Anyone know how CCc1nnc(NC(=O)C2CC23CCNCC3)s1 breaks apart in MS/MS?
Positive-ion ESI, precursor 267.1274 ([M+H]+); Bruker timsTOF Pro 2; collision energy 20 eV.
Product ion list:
**abundant (> 30 %)** 130.044 [C4H8N3S+]	138.092 [C8H12NO+]	238.101 [C11H16N3OS+]	267.128 [C12H19N4OS+]
**less abundant (5–30 %)** 109.065 [C7H9O+]	110.097 [C7H12N+]	142.044 [C5H8N3S+]	156.023 [C5H6N3OS+]	250.101 [C12H16N3OS+]
**low abundance (≤ 5 %)** 81.070 [C6H9+]	93.070 [C7H9+]	126.092 [C7H12NO+]
Ion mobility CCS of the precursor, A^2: 160.6
